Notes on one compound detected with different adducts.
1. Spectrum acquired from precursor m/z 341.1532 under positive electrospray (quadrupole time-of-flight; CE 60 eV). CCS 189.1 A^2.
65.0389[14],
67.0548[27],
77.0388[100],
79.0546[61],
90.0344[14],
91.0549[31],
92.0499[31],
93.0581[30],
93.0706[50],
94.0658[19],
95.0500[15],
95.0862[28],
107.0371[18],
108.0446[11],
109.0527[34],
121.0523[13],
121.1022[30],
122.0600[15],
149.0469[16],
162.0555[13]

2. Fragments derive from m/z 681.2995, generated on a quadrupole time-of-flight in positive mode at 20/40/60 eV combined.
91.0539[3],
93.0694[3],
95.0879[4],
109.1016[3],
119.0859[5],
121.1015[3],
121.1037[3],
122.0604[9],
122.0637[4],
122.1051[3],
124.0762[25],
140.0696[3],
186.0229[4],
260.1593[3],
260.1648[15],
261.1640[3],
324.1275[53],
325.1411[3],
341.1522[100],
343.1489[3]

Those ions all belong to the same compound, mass 340.1459 from 341.1532 as [M+H]+; 340.1461 from 681.2995 as [2M+H]+.
Give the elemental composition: C16H24N2O4S
Key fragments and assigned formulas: from the [M+H]+ precursor, 109.0527 C6H7NO+; 93.0706 C7H9+; 92.0499 C6H6N+; 79.0546 C6H7+; 77.0388 C6H5+
Propose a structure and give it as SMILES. COc1ccc(S(N)(=O)=O)cc1NC(=O)CCC1CCCCC1
